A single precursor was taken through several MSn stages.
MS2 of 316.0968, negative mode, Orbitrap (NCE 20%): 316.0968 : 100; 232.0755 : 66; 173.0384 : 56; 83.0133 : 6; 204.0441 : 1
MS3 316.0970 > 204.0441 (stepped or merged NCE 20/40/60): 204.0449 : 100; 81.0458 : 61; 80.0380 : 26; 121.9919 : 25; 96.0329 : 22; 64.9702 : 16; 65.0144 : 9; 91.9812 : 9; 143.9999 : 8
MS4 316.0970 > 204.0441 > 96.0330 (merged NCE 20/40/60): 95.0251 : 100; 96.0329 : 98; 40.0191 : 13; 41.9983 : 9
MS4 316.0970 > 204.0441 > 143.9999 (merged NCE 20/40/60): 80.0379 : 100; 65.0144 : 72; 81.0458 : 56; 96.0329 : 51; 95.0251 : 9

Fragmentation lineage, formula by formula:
C12H18N3O5S- -(C6H8O2)-> C6H10N3O3S- -(C2H6NO)-> C4H4N2O2S-
Selected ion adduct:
[M-H]-
Elemental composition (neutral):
C12H19N3O5S
Structure, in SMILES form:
CCn1cc(S(=O)(=O)N2CCOC(CC(=O)O)C2)nc1C
